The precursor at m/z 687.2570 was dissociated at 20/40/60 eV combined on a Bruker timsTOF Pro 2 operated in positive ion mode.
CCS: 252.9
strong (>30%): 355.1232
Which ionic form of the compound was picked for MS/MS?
[2M+Na]+
State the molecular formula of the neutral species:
C18H18F2N2O2
